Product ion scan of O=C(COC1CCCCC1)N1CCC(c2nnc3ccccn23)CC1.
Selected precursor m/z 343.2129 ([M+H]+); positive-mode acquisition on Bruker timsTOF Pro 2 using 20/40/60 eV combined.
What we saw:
343.214 143 C19H27N4O2+
261.135 999 C13H17N4O2+
243.125 115 C13H15N4O+
231.125 46 C12H15N4O+
203.130 126 C11H15N4+
186.103 26 C11H12N3+
124.077 65 C7H10NO+
120.056 35 C6H6N3+
96.081 32 C6H10N+
93.045 32
CCS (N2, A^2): 181.4
